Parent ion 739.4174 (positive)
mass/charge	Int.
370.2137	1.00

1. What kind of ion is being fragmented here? [2M+H]+
2. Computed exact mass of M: 369.2052
3. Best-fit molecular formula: C21H27N3O3
4. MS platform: Bruker timsTOF Pro 2
5. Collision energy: 20 eV
6. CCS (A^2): 289.6
